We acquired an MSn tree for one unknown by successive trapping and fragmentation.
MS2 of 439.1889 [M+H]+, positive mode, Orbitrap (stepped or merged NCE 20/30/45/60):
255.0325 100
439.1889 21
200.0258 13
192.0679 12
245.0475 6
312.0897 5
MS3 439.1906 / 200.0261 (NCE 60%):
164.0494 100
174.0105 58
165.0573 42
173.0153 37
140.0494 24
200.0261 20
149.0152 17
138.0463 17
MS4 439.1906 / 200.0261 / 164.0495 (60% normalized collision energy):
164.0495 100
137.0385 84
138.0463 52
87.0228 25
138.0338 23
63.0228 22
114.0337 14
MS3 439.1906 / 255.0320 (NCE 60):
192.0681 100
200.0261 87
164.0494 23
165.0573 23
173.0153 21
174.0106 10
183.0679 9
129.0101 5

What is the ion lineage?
C24H28ClN4O2+, minus C10H20N2O gives C14H8ClN2O+
1. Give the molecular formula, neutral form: C24H27ClN4O2
2. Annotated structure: O=C(c1ccc2ncn(-c3ccc(Cl)cc3)c2c1)N1CCCN(CC2CCCO2)CC1
